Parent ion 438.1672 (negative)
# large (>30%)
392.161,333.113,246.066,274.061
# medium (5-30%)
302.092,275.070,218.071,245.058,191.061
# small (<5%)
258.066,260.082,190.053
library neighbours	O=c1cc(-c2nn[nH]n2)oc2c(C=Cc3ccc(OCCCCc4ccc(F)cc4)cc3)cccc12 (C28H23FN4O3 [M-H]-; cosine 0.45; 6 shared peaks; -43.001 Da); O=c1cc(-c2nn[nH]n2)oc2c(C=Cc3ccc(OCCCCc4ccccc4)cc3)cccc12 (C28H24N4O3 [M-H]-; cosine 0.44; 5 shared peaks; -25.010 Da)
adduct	[M+HCOO]-
neutral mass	393.1689
formula	C22H23N3O4
fragments	392.161 C22H22N3O4-; 302.092 C18H12N3O2-; 274.061 C16H8N3O2-; 258.066 C16H8N3O-
groups	methoxy, aniline nitrogen, benzene ring, pyrimidine, alkyne
smiles	C#Cc1cccc(Nc2ncnc3cc(OCCOC)c(OCCOC)cc23)c1
name	Erlotinib
instrument	Orbitrap ID-X, MSn scans merged into one pseudo-MS2
collision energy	merged NCE 20/30/40/60
